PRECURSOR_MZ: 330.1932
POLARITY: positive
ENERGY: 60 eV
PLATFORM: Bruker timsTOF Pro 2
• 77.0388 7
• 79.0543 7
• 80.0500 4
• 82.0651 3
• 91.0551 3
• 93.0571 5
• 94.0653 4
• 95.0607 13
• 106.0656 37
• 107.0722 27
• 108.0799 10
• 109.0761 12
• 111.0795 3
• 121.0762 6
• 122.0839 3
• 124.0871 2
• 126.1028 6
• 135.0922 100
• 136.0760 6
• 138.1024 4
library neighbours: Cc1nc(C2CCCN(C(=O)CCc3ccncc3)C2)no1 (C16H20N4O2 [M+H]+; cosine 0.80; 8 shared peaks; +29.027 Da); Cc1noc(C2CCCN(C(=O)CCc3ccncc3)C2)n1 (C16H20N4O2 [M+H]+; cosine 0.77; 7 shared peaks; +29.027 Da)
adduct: [M+H]+
candidate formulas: C17H23N5O2 (+2.3 ppm), C12H23F4N5O (+6.2 ppm), C22H23N3 (-9.9 ppm); 27 CHNOPSFCl formulas within 10 ppm
formula: C17H23N5O2
precursor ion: C17H24N5O2+
fragments: 135.0922 C8H11N2+; 109.0761 C6H9N2+; 107.0722 C7H9N+; 106.0656 C7H8N+; 95.0607 C5H7N2+
smiles: CC(=O)Nc1ccc(C)c(NCC(=O)Nc2c(C)nn(C)c2C)c1
